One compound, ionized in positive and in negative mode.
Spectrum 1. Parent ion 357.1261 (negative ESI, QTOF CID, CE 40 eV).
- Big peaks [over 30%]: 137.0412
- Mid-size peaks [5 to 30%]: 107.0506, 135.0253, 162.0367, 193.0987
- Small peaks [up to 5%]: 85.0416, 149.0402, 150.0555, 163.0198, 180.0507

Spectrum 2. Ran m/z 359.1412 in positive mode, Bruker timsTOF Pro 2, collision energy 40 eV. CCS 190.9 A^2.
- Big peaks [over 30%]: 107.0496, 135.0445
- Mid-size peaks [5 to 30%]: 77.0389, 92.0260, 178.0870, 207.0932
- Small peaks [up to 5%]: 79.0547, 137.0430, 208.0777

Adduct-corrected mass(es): 358.1334 from 357.1261 as [M-H]-; 358.1339 from 359.1412 as [M+H]+.
1. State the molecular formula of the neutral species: C19H19FN2O4
2. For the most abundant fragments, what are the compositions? from the [M-H]- precursor, 193.0987 C10H13N2O2-, 162.0367 C9H5FNO-, 137.0412 C8H6FO-, 135.0253 C8H4FO-, 107.0506 C7H7O-
3. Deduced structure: COc1cccc(C(=O)NCCNC(=O)C2Cc3cc(F)ccc3O2)c1
